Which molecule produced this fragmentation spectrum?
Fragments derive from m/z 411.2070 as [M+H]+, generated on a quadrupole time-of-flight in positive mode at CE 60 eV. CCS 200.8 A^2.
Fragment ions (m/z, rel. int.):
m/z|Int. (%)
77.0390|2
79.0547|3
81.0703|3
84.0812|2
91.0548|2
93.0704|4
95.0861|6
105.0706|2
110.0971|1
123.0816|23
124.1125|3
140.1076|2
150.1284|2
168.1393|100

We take [M+H]+, so the intact neutral weighs 411.2070 - 1.0073 = 410.1997 Da.
Mass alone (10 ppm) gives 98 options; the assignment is C19H30N4O4S, error +2.3 ppm, RDBE 7.
Peak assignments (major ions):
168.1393 C10H18NO+, loss of C9H13N3O3S
124.1125 C8H14N+, loss of C11H17N3O4S
123.0816 C8H11O+, loss of C11H20N4O3S
95.0861 C7H11+, loss of C12H20N4O4S
93.0704 C7H9+, loss of C12H22N4O4S
Candidate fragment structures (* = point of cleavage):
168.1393 *CN1CCCC2(CCOCC2)C1
All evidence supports C19H30N4O4S with the connectivity Cc1cc(NC(=O)CN2CCCC3(CCOCC3)C2)n(C2CCS(=O)(=O)C2)n1.
